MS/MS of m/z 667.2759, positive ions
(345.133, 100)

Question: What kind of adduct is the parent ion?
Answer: [2M+Na]+
Question: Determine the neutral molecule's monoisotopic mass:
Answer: 322.1430
Question: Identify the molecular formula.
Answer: C18H18N4O2
Question: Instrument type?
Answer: Bruker timsTOF Pro 2
Question: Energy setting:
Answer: 40 eV
Question: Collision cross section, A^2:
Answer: 256.6
